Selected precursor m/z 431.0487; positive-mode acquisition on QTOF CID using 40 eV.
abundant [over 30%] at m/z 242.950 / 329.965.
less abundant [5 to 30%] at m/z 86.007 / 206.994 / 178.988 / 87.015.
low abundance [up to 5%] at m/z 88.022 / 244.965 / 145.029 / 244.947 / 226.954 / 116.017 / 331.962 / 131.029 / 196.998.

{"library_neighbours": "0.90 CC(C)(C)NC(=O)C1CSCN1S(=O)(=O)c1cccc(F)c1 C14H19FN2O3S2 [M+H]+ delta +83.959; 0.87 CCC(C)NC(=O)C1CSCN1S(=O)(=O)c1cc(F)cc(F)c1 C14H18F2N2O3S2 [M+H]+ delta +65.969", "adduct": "[M+H]+", "candidate_formulas": "C19H15F4O3PS (-0.3 ppm), C24H12FO5P (+1.8 ppm), C17H19ClN2O5S2 (-2.3 ppm), C15H18ClF3N2O3S2 (+3.4 ppm), C24H9F3N2OS (+6.2 ppm); 354 CHNOPSFCl formulas within 10 ppm", "formula": "C15H18ClF3N2O3S2", "precursor_ion": "C15H19ClF3N2O3S2+", "fragments": "329.965 C10H8ClF3NO2S2+, 88.022 C3H6NS+", "name": "N-tert-butyl-3-[4-chloro-3-(trifluoromethyl)benzenesulfonyl]-1,3-thiazolidine-4-carboxamide", "smiles": "CC(C)(C)NC(=O)C1CSCN1S(=O)(=O)c1ccc(Cl)c(C(F)(F)F)c1"}
